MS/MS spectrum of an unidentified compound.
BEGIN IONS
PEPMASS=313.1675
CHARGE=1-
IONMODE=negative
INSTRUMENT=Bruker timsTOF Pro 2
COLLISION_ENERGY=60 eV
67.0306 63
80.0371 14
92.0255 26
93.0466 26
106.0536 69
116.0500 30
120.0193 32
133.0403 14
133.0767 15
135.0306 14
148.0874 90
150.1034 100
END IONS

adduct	[M-H]-
formula	C17H22N4O2
name	N-{[2-(hydroxymethyl)phenyl]methyl}-5-(piperidin-2-yl)-1H-pyrazole-4-carboxamide
smiles	O=C(NCc1ccccc1CO)c1cn[nH]c1C1CCCCN1
